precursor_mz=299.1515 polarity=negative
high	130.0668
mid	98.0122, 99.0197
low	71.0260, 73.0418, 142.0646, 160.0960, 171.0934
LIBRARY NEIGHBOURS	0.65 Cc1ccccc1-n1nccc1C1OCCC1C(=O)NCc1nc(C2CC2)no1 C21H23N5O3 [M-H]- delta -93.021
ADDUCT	[M-H]-
NEUTRAL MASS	300.1586
CANDIDATE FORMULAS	C16H20N4O2 (+0.5 ppm), C11H23F3N4S (-2.6 ppm), C11H21ClN8 (+3.4 ppm); 27 CHNOPSFCl formulas within 10 ppm
FORMULA	C16H20N4O2
PRECURSOR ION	C16H19N4O2-
FRAGMENTS	130.0668 C9H8N-, 71.0260 C2H3N2O-
GROUPS	amide, aniline nitrogen, benzene ring
SMILES	Cc1cccc(C)c1NCC(=O)NCc1nc(C2CC2)no1
NAME	N-[(3-cyclopropyl-1,2,4-oxadiazol-5-yl)methyl]-2-[(2,6-dimethylphenyl)amino]acetamide
INSTRUMENT	Bruker timsTOF Pro 2
COLLISION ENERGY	40 eV
CCS	179.9
